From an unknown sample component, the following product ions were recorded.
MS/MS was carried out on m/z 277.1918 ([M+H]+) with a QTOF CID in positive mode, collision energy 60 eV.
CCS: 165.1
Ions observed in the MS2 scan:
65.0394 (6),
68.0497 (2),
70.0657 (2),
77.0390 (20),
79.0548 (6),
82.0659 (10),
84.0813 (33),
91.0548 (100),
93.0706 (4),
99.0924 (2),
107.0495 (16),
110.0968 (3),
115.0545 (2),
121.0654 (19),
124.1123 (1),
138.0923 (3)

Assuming [M+H]+, subtracting the adduct gives 277.1918 - 1.0073 = 276.1845 Da for the neutral.
For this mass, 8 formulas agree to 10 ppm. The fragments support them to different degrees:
C9H24N8S +0.2 ppm, 30%
C16H24N2O2 +2.7 ppm, 100%
C11H25ClN6 +5.8 ppm, 38%
C9H21FN8O +8.3 ppm, 31%
The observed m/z 138.0923 matches C8H12NO+, which is contained in C16H24N2O2 and absent from C11H25ClN6.
The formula C16H24N2O2 best accounts for the observed fragments, at +2.7 ppm and RDBE 6.
MS2 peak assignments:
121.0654 C8H9O+, loss of C8H16N2O
107.0495 C7H7O+, loss of C9H18N2O
91.0548 C7H7+, loss of C9H18N2O2
84.0813 C5H10N+, loss of C11H15NO2; tetrahydropyridinium (piperidine type)
82.0659 C5H8N+, loss of C11H17NO2
77.0390 C6H5+, loss of C10H20N2O2; phenyl
65.0394 C5H5+, loss of C11H20N2O2
Each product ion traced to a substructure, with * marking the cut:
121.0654 *C(*)Oc1ccccc1C
107.0495 *Oc1ccccc1C
91.0548 *c1ccccc1C
82.0659 *C1CCCN(*)C1
Conclusion: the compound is CCC(Oc1ccccc1C)C(=O)N1CCCC(N)C1, formula C16H24N2O2.
